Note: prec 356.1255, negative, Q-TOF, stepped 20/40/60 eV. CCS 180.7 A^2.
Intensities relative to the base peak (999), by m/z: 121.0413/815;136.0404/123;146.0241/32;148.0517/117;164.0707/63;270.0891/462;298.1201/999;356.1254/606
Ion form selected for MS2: [M-H]-. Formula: C18H19N3O5. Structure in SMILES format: CCOc1ncnc2c1CN(C(=O)c1cccc(OCC(=O)O)c1)CC2.
